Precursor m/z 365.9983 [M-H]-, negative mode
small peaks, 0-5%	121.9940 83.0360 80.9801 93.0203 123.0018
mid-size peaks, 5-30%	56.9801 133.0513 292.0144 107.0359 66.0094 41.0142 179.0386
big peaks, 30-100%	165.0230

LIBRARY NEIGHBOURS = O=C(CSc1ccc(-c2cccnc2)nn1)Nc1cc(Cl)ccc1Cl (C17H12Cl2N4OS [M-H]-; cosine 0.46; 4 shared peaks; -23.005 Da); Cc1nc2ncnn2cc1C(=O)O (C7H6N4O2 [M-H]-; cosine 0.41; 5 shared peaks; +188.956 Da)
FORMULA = C14H11Cl2N5OS
PRECURSOR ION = C14H10Cl2N5OS-
FRAGMENTS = 133.0513 C6H5N4-; 56.9801 C2HS-
SMILES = Cc1cc(SCC(=O)Nc2c(Cl)cccc2Cl)n2cnnc2n1
INSTRUMENT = Orbitrap ID-X, MSn scans merged into one pseudo-MS2
COLLISION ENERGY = NCE 20/30/40/60 merged
